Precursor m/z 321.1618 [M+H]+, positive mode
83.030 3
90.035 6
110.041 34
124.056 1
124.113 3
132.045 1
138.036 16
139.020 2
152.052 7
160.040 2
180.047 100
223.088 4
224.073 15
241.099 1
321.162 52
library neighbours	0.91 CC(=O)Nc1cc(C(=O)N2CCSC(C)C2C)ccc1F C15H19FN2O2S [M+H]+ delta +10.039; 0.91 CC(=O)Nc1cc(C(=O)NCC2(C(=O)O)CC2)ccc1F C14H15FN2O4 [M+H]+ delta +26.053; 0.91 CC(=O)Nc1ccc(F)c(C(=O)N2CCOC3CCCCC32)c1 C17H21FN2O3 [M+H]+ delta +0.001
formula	C17H21FN2O3
precursor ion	C17H22FN2O3+
smiles	CC(=O)Nc1cc(C(=O)N2CCOC3CCCCC32)ccc1F
instrument	Bruker timsTOF Pro 2
collision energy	stepped 20/40/60 eV
ccs	174.9
